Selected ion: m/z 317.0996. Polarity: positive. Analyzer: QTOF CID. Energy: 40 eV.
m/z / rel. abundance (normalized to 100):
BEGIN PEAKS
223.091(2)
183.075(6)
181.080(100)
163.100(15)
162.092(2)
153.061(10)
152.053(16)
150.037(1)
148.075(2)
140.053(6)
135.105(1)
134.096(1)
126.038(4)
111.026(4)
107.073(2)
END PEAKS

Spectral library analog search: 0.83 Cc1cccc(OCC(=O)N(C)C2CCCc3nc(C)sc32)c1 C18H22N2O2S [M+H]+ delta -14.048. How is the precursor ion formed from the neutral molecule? [M+H]+. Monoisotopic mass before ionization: 316.0915. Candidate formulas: C13H20N2O3S2 (+2.5 ppm), C15H21ClO3S (+7.4 ppm), C11H11F3N6O2 (+8.7 ppm); 61 CHNOPSFCl formulas within 10 ppm. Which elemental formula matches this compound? C13H20N2O3S2. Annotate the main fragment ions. 181.080 C9H13N2S+, 153.061 C8H11NS+, 152.053 C8H10NS+, 140.053 C7H10NS+, 126.038 C6H8NS+. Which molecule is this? 2-methanesulfonyl-N-methyl-N-(2-methyl-4,5,6,7-tetrahydro-1,3-benzothiazol-7-yl)propanamide. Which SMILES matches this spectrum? Cc1nc2c(s1)C(N(C)C(=O)C(C)S(C)(=O)=O)CCC2.
